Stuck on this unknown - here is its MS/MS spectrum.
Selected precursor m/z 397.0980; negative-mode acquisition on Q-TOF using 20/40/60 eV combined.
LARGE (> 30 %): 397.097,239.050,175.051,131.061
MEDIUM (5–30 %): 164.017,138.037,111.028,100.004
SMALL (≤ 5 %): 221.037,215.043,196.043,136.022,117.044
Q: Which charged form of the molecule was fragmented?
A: [M-H]-
Q: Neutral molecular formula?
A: C19H18N4O4S
Q: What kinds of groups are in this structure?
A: ester; amide; benzene ring; thiophene; imidazole
Q: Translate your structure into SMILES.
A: NC(=O)c1c(NC(=O)COC(=O)Cn2cnc3ccccc32)sc2c1CCC2
Q: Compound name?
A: ({3-carbamoyl-4H,5H,6H-cyclopenta[b]thiophen-2-yl}carbamoyl)methyl 2-(1H-1,3-benzodiazol-1-yl)acetate
